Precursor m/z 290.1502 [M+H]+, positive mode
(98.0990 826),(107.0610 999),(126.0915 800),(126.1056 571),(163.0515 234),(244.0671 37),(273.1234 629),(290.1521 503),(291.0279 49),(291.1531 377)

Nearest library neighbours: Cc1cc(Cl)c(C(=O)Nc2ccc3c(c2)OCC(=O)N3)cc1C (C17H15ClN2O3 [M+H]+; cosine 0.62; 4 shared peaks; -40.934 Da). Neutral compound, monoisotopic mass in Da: 289.1426. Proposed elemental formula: C15H19N3O3. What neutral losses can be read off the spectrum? H3N (ammonia) to 273.1234. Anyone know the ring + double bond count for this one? 8. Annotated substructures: amide; lactam; primary amine; benzene ring. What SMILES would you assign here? NC1CCCC(C(=O)Nc2ccc3c(c2)OCC(=O)N3)C1. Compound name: 3-amino-N-(3-oxo-3,4-dihydro-2H-1,4-benzoxazin-7-yl)cyclohexane-1-carboxamide. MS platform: Bruker timsTOF Pro 2. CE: 20/40/60 eV combined. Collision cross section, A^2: 200.8.
